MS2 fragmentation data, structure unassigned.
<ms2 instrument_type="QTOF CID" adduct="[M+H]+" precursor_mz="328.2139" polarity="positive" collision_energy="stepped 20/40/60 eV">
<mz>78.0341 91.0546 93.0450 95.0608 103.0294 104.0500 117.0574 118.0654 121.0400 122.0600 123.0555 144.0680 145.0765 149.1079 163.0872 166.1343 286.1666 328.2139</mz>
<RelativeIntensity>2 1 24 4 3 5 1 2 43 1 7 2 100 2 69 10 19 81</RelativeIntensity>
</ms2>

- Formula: C18H25N5O
- Output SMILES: CC(C)Nc1ncccc1C(=O)N1CCC(Cc2cnn(C)c2)C1
